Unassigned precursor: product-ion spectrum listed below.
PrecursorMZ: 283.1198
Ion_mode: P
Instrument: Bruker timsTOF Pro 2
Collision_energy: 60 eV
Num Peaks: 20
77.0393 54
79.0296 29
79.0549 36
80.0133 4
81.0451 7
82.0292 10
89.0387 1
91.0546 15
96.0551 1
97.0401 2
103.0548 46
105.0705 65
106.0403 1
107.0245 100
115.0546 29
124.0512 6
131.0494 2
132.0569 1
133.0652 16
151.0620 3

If [M+H]+ is correct, the neutral compound is 283.1198 - 1.0073 = 282.1125 Da.
A 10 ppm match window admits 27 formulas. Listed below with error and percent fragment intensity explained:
C12H15FN4O3 -1.0 ppm, 100%
C15H14N4O2 +3.0 ppm, 100%
C8H11FN10O +8.5 ppm, 100%
C12H18N4O2S -8.9 ppm, 100%
Fragment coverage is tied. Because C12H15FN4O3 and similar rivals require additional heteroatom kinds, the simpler C15H14N4O2 is chosen (+3.0 ppm; RDBE 11).
Major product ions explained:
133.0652 C9H9O+, loss of C6H6N4O
115.0546 C9H7+, loss of C6H8N4O2
105.0705 C8H9+, loss of C7H6N4O2
103.0548 C8H7+, loss of C7H8N4O2
91.0546 C7H7+, loss of C8H8N4O2; benzyl/tropylium
79.0549 C6H7+, loss of C9H8N4O2
77.0393 C6H5+, loss of C9H10N4O2; phenyl
For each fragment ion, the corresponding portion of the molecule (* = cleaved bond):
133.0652 *C1c2ccccc2CC1O
115.0546 *C1Cc2ccccc2C1*
91.0546 *Cc1ccccc1*
79.0549 *c1ccccc1*
Final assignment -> (1S,2R)-1-({3-methyl-[1,2]oxazolo[5,4-d]pyrimidin-4-yl}amino)-2,3-dihydro-1H-inden-2-ol, C15H14N4O2, Cc1noc2ncnc(NC3c4ccccc4CC3O)c12
